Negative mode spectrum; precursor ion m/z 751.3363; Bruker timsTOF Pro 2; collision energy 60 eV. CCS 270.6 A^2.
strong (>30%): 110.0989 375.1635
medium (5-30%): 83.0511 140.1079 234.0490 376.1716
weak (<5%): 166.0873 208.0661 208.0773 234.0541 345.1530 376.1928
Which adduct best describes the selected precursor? [2M-H]-. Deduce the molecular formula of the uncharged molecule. C19H22F2N4O2. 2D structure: Cn1nc(-c2ccc(F)cc2F)cc1NC(=O)N1CCOCC2(CCC2)C1.
